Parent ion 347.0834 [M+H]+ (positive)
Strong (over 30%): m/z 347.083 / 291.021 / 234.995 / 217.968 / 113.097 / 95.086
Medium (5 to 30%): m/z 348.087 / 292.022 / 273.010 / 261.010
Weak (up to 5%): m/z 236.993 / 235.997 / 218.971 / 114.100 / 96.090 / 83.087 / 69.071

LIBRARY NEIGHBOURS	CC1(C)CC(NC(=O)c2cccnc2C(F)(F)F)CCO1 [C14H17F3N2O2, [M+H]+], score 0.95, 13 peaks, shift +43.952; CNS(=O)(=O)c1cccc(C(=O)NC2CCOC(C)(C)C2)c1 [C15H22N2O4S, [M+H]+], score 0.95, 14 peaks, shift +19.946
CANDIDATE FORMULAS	C9H14ClF3N6O3 (-2.0 ppm), C14H19ClN2O4S (+2.1 ppm), C18H16FO4P (-2.6 ppm), C15H17F3N2S2 (-6.9 ppm); 118 CHNOPSFCl formulas within 10 ppm
FORMULA	C14H19ClN2O4S
GROUPS	amide; sulfonamide; benzene ring; aryl chloride
SMILES	C1C(NC(=O)c2ccc(S(N)(=O)=O)c(Cl)c2)CCOC1(C)C
INSTRUMENT	Bruker timsTOF Pro 2
COLLISION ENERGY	20 eV
CCS	261.0
